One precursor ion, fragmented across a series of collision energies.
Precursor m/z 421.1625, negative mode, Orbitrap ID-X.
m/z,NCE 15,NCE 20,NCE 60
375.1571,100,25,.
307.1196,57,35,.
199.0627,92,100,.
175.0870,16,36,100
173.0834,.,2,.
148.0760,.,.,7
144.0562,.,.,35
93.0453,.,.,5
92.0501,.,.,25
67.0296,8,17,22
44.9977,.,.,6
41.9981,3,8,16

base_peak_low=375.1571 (C20H19N6O2-); base_peak_high=175.0870 (C10H11N2O-)
- What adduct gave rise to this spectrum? [M+HCOO]-
- Annotate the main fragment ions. 375.1571 C20H19N6O2-, 307.1196 C17H15N4O2-, 199.0627 C10H7N4O-, 175.0870 C10H11N2O-, 144.0562 C8H6N3-, 92.0501 C6H6N-, 67.0296 C3H3N2-, 41.9981 CNO-
- Which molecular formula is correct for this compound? C20H20N6O2
- Structure, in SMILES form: O=C(NCc1cccnc1-n1ccnc1)Nc1cccc(C(=O)NC2CC2)c1
